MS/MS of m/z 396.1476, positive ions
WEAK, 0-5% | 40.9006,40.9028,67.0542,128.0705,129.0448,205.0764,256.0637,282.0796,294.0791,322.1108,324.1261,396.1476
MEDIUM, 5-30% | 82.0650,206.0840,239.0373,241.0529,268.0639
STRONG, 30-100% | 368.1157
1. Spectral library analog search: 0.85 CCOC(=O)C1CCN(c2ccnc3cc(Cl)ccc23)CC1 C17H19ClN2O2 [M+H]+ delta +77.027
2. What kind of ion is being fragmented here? [M+H]+
3. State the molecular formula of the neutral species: C22H22ClN3O2
4. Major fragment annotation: 368.1157 C20H19ClN3O2+, 268.0639 C15H11ClN3+, 256.0637 C14H11ClN3+, 241.0529 C14H10ClN2+, 239.0373 C14H8ClN2+, 206.0840 C14H10N2+, 128.0705 C6H10NO2+, 82.0650 C5H8N+
5. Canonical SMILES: CCOC(=O)C1CCN(c2nc(-c3ccc(Cl)cc3)nc3ccccc23)CC1
6. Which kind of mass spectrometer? Orbitrap ID-X
7. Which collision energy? NCE 60
